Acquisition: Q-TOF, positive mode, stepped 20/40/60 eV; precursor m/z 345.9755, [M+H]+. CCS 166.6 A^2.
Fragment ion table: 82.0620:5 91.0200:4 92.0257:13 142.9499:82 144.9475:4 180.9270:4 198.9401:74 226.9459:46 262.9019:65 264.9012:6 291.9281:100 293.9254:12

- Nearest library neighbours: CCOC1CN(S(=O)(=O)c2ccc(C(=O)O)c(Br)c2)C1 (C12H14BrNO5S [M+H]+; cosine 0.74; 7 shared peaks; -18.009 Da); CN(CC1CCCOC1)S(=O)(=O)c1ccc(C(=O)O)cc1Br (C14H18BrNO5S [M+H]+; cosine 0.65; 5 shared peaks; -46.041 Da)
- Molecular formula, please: C12H12BrNO4S
- Precursor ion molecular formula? C12H13BrNO4S+
- Main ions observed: 180.9270 C7H2BrO+; 92.0257 C6H4O+
- Unsaturation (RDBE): 7
- Annotation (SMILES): c1cc(C(=O)O)c(Br)cc1S(=O)(=O)N1CC=CCC1
